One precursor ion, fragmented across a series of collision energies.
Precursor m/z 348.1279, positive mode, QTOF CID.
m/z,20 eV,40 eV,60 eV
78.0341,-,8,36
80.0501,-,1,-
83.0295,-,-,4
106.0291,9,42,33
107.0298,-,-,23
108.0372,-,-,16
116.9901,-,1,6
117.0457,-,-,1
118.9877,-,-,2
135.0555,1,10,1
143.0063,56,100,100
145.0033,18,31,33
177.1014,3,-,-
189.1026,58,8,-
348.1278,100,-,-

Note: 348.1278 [C18H20ClFN3O+] is the top peak at low CE, replaced by 143.0063 [C7H5ClF+] once the energy is high.
1. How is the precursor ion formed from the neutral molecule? [M+H]+
2. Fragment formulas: 189.1026 C11H13N2O+, 143.0063 C7H5ClF+, 108.0372 C7H5F+, 107.0298 C7H4F+, 106.0291 C6H4NO+, 78.0341 C5H4N+
3. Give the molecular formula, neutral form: C18H19ClFN3O
4. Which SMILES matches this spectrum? O=C(c1ccncc1)N1CCC(NCc2ccc(Cl)c(F)c2)CC1
